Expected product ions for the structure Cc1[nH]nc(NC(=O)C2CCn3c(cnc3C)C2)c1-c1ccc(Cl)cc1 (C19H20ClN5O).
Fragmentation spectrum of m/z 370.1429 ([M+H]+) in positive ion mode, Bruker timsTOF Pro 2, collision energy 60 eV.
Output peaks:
mass | 135.092 | 163.088 | 94.066 | 95.061 | 208.064 | 77.039 | 118.067 | 132.069 | 133.077 | 93.057 | 130.065 | 109.039 | 120.068 | 156.072 | 122.061
Int. | 100 | 98 | 55 | 37 | 14 | 13 | 9 | 9 | 8 | 7 | 7 | 6 | 6 | 5 | 5
